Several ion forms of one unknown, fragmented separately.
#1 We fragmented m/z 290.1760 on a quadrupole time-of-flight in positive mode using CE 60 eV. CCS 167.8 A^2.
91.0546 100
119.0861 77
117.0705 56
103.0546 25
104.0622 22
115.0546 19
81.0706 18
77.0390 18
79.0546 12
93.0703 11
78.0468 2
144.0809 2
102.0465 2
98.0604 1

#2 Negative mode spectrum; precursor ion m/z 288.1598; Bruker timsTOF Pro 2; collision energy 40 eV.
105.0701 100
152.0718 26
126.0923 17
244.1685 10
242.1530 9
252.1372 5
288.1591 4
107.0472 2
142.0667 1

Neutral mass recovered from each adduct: 289.1687 from 290.1760 as [M+H]+; 289.1671 from 288.1598 as [M-H]-.
- Candidate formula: C17H23NO3
- List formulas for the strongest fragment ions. from the [M-H]- precursor, 244.1685 C16H22NO-; 242.1530 C16H20NO-; 152.0718 C8H10NO2-; 126.0923 C7H12NO-; 105.0701 C8H9-
- Inferred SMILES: C(Cc1ccccc1C)NC(=O)C1CCCC(C(=O)O)C1
